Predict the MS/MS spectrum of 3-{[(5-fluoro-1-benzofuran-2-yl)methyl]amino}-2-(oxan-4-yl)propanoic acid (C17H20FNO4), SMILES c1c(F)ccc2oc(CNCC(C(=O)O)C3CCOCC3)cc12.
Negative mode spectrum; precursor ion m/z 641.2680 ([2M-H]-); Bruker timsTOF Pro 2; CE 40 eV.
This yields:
{320.1309, 100}
{135.0254, 3}
